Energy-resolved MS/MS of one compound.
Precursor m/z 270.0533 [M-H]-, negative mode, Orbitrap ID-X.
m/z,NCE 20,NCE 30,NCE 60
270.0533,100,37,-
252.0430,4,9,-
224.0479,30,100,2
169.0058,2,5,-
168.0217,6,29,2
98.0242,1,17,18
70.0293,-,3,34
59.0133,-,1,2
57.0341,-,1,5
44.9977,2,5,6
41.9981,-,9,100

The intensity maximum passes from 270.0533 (C12H13ClNO4-) at low energy to 41.9981 (CNO-) at high energy.
fragments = 224.0479 C11H11ClNO2-; 168.0217 C8H7ClNO-; 98.0242 C4H4NO2-; 70.0293 C3H4NO-; 41.9981 CNO-
formula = C12H14ClNO4
smiles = Cc1ccc(C(=O)NCC(C)(O)C(=O)O)cc1Cl
